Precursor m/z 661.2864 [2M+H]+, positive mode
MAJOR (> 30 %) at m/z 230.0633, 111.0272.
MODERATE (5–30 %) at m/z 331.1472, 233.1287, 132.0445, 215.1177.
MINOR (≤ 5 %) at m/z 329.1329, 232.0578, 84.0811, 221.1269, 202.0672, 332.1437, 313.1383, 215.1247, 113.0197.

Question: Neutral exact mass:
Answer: 330.1402
Question: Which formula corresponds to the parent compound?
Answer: C18H22N2O2S
Question: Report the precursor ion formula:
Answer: C36H45N4O4S2+
Question: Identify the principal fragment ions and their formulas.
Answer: 331.1472 C18H23N2O2S+; 233.1287 C13H17N2O2+; 230.0633 C13H12NOS+; 132.0445 C8H6NO+; 111.0272 C6H7S+
Question: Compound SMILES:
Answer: Cc1ccc(CNc2cccc(C(=O)N3CCCC(O)C3)c2)s1
Question: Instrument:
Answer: Bruker timsTOF Pro 2
Question: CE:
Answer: 60 eV
Question: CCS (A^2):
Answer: 249.2
